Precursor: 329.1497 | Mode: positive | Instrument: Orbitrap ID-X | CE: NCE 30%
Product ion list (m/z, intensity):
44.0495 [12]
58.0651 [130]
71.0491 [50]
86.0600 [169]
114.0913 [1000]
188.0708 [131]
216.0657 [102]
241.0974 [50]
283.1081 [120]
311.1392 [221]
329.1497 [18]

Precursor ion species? [M+H]+
Proposed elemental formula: C18H20N2O4
Assigned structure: c1cc(Oc2ccccc2)cc(C(=O)N2CCOCC2CCO)n1
